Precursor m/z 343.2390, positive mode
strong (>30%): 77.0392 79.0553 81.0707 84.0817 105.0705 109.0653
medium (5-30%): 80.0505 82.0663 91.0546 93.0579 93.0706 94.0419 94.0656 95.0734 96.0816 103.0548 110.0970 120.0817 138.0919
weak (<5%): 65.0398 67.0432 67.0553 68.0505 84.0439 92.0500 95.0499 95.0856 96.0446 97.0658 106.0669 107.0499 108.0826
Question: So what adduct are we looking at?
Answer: [M+H]+
Question: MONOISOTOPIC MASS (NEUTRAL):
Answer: 342.2307
Question: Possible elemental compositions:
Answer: C14H30N8S (+0.9 ppm), C11H31FN8OS (-2.4 ppm), C21H30N2O2 (+2.9 ppm), C10H30N8O5 (-6.4 ppm), C26H30 (-8.8 ppm); 20 CHNOPSFCl formulas within 10 ppm
Question: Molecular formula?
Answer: C21H30N2O2
Question: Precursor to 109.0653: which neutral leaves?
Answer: C14H22N2O
Question: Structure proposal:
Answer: c1cccc(CCOC2CCN(C(=O)C3CC34CCNCC4)CC2)c1
Question: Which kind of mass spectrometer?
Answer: Bruker timsTOF Pro 2
Question: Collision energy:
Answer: 60 eV
Question: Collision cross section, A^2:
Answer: 188.0
